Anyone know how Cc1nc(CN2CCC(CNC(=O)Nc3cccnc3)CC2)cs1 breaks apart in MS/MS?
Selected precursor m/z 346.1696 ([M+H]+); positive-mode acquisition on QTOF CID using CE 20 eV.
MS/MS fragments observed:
{95.0609 = 2 (C5H7N2+); 112.0223 = 3 (C5H6NS+); 121.0402 = 23 (C6H5N2O+); 209.1116 = 13 (C11H17N2S+); 226.1373 = 26 (C11H20N3S+); 252.1175 = 100 (C12H18N3OS+); 254.1149 = 7; 346.1709 = 32 (C17H24N5OS+)}
Collision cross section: 190.9
